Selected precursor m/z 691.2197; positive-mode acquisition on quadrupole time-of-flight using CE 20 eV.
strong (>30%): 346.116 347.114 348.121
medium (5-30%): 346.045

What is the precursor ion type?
[2M+H]+
Write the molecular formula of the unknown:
C15H20FNO5S
